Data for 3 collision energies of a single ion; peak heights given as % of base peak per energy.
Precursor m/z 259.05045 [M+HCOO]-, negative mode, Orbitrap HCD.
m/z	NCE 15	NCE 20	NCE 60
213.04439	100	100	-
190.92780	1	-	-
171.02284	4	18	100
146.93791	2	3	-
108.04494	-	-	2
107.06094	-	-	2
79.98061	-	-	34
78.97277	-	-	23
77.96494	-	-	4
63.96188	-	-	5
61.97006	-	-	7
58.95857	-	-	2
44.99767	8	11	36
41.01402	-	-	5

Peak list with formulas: 213.04439 C7H9N4O2S-. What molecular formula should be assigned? C7H10N4O2S. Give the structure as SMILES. c1(N)ccc(S(=O)(=O)N=C(N)N)cc1. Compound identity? sulfaguanidine.
